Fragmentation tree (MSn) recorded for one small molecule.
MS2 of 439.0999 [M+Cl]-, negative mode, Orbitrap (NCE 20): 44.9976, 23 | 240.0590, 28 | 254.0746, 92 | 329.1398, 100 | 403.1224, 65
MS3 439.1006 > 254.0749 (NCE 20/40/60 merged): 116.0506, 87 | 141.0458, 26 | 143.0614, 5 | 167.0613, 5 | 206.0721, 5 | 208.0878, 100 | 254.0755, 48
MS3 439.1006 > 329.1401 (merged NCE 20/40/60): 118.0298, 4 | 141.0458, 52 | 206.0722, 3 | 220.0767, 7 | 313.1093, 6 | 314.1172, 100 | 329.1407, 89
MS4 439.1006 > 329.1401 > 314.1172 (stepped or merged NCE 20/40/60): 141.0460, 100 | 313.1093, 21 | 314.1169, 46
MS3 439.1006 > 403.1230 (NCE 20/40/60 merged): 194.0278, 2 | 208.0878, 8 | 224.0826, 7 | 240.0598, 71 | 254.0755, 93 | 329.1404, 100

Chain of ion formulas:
C22H20ClN4O2S- -(ClH)-> C22H19N4O2S-
Neutral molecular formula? C22H20N4O2S
Can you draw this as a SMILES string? COc1ccc(NC(=O)CSc2cc(C)nc3c(-c4ccccc4)cnn23)cc1
